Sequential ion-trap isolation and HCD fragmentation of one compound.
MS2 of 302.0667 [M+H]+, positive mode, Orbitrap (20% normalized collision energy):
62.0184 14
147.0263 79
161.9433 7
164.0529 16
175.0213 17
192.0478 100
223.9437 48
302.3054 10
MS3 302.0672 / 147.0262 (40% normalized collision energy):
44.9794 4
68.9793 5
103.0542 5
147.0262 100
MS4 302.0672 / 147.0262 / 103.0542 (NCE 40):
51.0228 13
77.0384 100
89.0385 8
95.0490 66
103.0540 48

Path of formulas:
C16H16NOS2+, minus C7H9NOS gives C9H7S+, minus CS gives C8H7+
1. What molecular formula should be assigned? C16H15NOS2
2. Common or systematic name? 3,3-bis(phenylsulfanyl)-2-pyrrolidinone
3. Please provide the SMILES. O=C1NCCC1(Sc1ccccc1)Sc1ccccc1
